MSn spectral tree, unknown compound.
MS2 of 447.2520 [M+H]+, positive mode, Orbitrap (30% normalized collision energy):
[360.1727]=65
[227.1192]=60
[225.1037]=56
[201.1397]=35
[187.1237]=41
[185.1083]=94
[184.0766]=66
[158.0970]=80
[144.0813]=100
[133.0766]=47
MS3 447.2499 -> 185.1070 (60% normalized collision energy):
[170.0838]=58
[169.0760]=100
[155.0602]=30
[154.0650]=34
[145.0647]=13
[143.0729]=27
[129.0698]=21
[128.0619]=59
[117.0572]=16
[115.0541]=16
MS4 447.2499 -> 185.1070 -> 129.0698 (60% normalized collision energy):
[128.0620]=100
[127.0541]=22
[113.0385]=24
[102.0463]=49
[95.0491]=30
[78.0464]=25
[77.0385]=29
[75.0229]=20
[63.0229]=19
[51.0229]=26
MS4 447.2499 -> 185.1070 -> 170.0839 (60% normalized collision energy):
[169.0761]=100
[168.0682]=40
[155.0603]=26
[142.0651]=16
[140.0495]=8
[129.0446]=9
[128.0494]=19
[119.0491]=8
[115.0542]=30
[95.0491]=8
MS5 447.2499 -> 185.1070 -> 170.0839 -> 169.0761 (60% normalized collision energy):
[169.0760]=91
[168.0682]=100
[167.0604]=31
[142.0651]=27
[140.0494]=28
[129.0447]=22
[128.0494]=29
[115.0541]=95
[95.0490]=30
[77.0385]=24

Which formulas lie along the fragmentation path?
C25H31N6O2+ -(C13H18N4O2)-> C12H13N2+ -(C2H4N2)-> C10H9+
C25H31N6O2+ -(C13H18N4O2)-> C12H13N2+ -(CH3)-> C11H10N2+ -(H)-> C11H9N2+
Q: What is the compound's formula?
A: C25H30N6O2
Q: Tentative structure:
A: Cc1cc(C(=O)NC(C)C)ccc1NC(=O)c1nnn(-c2cccc3c2CCN(C)C3)c1C
